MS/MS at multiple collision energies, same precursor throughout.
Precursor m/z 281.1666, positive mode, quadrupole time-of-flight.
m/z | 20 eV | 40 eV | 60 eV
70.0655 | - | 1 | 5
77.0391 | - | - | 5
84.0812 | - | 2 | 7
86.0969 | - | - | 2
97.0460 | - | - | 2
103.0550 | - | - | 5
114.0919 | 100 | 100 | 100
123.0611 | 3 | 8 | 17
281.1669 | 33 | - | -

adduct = [M+H]+
fragments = 123.0611 C8H8F+; 114.0919 C6H12NO+
formula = C15H21FN2O2
smiles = Cc1cc(CNC(=O)C(C)N2CCOCC2)ccc1F
